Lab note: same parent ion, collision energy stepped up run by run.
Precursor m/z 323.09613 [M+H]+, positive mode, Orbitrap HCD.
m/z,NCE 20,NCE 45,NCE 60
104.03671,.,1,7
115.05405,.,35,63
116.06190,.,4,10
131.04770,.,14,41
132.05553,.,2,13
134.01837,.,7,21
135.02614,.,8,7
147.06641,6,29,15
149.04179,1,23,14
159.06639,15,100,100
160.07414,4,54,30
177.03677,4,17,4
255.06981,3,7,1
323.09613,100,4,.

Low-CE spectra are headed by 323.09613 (C17H15N4OS+); high-CE spectra are headed by 159.06639 (C8H7N4+).
Note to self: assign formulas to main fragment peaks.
177.03677 C10H9OS+, 160.07414 C8H8N4+, 159.06639 C8H7N4+, 149.04179 C9H9S+, 147.06641 C7H7N4+, 134.01837 C8H6S+, 132.05553 C7H6N3+, 131.04770 C7H5N3+
Provide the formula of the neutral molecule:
C17H14N4OS
Tentative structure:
c1coc(C(CNc2ncnc3ncccc23)c2ccsc2)c1
